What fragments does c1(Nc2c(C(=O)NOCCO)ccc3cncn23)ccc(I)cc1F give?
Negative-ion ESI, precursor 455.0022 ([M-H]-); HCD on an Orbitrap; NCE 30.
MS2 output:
+++ [over 30%]:
126.904, 372.958
++ [5 to 30%]:
91.030, 345.947
+ [up to 5%]:
143.036, 158.035, 246.054, 373.966, 374.974, 392.964
